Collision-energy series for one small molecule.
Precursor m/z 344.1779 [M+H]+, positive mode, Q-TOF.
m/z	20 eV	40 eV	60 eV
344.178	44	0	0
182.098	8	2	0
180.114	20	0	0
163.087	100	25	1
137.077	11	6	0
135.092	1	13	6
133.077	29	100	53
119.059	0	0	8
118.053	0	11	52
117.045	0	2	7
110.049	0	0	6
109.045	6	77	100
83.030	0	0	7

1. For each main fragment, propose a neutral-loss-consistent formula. 180.114 C9H14N3O+; 137.077 C9H10F+; 135.092 C8H11N2+; 133.077 C8H9N2+; 118.053 C7H6N2+; 109.045 C7H6F+
2. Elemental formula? C19H22FN3O2
3. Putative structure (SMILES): CC(Cc1ccccc1F)C(=O)NC1(c2ncccn2)CCOCC1
